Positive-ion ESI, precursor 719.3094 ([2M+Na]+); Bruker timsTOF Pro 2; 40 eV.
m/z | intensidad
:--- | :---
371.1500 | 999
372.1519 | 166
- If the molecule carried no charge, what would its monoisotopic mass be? 348.1598
- Formula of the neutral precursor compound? C17H21FN4O3
